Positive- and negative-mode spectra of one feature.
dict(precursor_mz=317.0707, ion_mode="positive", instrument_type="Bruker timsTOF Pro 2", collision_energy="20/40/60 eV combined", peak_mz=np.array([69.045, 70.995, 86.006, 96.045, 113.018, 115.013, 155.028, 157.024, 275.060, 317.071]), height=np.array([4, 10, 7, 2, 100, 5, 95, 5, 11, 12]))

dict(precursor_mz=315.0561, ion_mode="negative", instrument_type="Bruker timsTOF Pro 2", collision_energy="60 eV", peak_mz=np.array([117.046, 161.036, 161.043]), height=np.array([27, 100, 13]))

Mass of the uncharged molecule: 316.0634 from 317.0707 as [M+H]+; 316.0634 from 315.0561 as [M-H]-.
Give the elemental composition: C14H12N4O3S
For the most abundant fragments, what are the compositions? from the [M-H]- precursor, 161.036 C8H5N2O2-, 117.046 C7H5N2-
Inferred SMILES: c1(NC(C)=O)nc(Cn2c(-c3ccccc3)noc2=O)cs1
